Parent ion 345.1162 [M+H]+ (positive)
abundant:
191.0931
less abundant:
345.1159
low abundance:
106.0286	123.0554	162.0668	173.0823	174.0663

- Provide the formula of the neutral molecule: C17H14F2N4O2
- Product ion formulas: 191.0931 C9H11N4O+
- Annotation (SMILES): O=C(Cc1cc(F)ccc1F)NCCc1noc(-c2ccccn2)n1
- Which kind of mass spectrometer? Bruker timsTOF Pro 2
- Collision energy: 20 eV
- CCS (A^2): 166.2
